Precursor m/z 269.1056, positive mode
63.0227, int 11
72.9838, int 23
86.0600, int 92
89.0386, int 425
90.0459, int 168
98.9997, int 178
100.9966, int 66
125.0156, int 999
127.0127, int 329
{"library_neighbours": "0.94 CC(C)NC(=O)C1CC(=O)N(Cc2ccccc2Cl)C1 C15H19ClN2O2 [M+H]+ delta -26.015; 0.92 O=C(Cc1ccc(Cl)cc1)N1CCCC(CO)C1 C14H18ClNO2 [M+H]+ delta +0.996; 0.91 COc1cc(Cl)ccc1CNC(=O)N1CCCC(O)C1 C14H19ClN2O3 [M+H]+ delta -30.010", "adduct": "[M+H]+", "formula": "C13H17ClN2O2", "precursor_ion": "C13H18ClN2O2+", "fragments": "125.0156 C7H6Cl+; 90.0459 C7H6+; 89.0386 C7H5+; 86.0600 C4H8NO+", "rdbe": "6", "smiles": "CN(Cc1ccccc1Cl)C(=O)C1CNCCO1", "instrument": "Bruker timsTOF Pro 2", "collision_energy": "60 eV", "ccs": "159.2"}
